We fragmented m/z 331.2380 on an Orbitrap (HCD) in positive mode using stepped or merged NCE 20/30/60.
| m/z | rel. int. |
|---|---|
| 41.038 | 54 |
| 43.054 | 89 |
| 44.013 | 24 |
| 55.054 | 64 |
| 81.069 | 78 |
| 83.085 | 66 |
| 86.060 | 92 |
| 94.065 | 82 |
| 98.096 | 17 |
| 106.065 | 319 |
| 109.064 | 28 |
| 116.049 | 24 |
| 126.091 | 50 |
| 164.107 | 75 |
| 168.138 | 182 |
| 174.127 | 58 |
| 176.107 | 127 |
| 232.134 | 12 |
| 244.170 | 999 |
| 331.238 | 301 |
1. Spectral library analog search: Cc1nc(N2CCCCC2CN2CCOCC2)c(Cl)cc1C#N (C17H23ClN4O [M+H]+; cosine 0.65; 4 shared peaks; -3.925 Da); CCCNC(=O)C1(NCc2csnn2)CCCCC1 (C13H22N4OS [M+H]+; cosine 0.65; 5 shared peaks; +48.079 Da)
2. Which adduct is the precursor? [M+H]+
3. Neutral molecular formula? C20H30N2O2
4. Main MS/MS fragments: 244.170 C16H22NO+, 168.138 C10H18NO+, 106.065 C7H8N+
5. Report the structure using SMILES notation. CC(C)NC(=O)C1(c2ccc(NC(=O)C(C)C)cc2)CCCCC1
